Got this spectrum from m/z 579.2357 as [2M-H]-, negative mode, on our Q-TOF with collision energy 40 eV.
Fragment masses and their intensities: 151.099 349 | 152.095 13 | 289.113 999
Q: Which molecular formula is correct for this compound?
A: C14H18N4OS
Q: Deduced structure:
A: O=C(CCc1cccs1)N1CCC(c2nnc[nH]2)CC1
